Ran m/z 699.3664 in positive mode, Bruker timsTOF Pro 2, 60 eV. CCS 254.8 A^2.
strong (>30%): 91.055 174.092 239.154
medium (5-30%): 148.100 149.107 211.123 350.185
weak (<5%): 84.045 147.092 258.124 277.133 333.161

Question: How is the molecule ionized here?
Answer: [2M+H]+
Question: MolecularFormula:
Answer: C21H23N3O2
Question: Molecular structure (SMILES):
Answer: c12ccccc1N(Cc1ccccc1)CCCN2C(=O)C1CCC(=O)N1
